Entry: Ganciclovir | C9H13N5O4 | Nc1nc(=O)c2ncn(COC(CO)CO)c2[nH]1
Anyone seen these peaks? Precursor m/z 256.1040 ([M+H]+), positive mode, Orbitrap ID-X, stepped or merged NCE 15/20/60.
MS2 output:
S [above 30% of base peak]: 153.0409	152.0568. M [5-30%]: 135.0302	128.0455	110.0349. W [below 5%]: 45.0334.
